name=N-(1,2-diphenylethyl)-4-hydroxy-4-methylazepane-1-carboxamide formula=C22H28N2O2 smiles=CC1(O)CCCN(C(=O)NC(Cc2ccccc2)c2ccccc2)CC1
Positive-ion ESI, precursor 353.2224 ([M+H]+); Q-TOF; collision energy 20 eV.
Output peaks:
	112.113 : 87%
	130.123 : 15%
	155.118 : 51%
	173.129 : 16%
	181.102 : 26%
	335.213 : 100%
	353.224 : 16%
